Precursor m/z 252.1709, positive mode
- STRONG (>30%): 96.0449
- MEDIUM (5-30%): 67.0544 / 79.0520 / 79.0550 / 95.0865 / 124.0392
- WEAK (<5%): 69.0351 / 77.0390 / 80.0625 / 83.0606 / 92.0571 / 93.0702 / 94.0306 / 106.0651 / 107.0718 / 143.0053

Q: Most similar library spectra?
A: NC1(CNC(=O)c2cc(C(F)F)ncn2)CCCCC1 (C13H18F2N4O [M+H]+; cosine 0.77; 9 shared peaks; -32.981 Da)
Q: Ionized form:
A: [M+H]+
Q: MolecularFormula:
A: C13H21N3O2
Q: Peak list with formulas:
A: 124.0392 C6H6NO2+; 96.0449 C5H6NO+; 95.0865 C7H11+; 79.0550 C6H7+; 67.0544 C5H7+
Q: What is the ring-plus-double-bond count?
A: 5
Q: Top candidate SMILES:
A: NCC(NC(=O)CCc1ccon1)C1CCCC1
Q: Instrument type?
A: Bruker timsTOF Pro 2
Q: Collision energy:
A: 60 eV
Q: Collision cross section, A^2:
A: 156.3
